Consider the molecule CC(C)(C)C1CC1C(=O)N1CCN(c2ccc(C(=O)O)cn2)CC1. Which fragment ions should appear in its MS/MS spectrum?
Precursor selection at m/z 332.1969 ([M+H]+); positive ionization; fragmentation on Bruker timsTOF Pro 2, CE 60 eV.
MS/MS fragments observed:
strong (>30%): 119.0602 [C7H7N2+] 147.0556 [C8H7N2O+] 165.0664 [C8H9N2O2+] 190.0973 [C10H12N3O+]
medium (5-30%): 78.0332 [C5H4N+] 91.0554 [C7H7+] 92.0489 [C6H6N+] 120.0439 [C7H6NO+] 120.0683 [C7H8N2+] 133.0744 [C8H9N2+] 136.0734 136.0761 [C8H10NO+] 145.0863 148.0746 160.0737 173.0827 175.1011 [C11H13NO+] 188.1059 233.1295
Ion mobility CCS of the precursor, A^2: 260.7
